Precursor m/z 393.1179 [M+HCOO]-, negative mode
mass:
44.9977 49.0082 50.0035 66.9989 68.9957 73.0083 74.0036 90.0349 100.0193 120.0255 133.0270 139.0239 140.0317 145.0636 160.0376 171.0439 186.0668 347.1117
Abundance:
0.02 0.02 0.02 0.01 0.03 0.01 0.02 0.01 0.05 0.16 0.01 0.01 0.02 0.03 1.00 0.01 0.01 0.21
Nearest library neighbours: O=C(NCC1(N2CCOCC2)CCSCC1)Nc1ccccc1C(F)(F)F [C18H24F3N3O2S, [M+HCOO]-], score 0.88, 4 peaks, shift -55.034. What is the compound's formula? C17H15F3N4O. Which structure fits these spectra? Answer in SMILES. c1(C)nc2cc(NC(=O)Nc3cccc(C(F)(F)F)c3)ccc2n1C. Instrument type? Orbitrap ID-X, MSn scans merged into one pseudo-MS2. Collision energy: stepped or merged NCE 15/20/40/60.
